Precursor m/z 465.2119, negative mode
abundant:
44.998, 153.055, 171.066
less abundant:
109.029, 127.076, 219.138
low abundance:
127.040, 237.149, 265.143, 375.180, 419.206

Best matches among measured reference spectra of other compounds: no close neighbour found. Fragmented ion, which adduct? [M+HCOO]-. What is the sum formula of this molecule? C23H32O7. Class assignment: Naphthofurans. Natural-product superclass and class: Terpenoids; Sesquiterpenoids; Drimane sesquiterpenoids. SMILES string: CC(O)C(O)C=CC=CC(=O)OC1C=C2COC(=O)C2(O)C2(C)CCCC(C)(C)C12. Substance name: threo-6'-Hydroxyustusolate C. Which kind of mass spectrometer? Orbitrap ID-X. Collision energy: NCE 20%.
